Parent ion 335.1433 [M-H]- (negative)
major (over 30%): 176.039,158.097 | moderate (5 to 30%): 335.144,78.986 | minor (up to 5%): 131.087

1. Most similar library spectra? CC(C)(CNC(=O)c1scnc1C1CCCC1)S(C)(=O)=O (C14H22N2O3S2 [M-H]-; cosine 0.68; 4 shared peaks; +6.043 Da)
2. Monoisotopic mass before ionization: 336.1508
3. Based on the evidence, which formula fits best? C17H24N2O3S
4. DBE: 7
5. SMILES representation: CC(CCS(C)(=O)=O)NC(=O)N1CCC=C(c2ccccc2)C1
6. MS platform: Bruker timsTOF Pro 2
7. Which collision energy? 20 eV
8. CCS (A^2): 183.8
